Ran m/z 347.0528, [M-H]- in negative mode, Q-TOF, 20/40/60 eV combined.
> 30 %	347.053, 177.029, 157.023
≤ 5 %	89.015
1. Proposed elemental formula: C13H12ClF3N4O2
2. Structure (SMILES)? Cc1nn(CC(=O)Nc2cc(C(F)(F)F)c[nH]c2=O)c(C)c1Cl
3. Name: 2-(4-chloro-3,5-dimethyl-1H-pyrazol-1-yl)-N-[2-oxo-5-(trifluoromethyl)-1,2-dihydropyridin-3-yl]acetamide
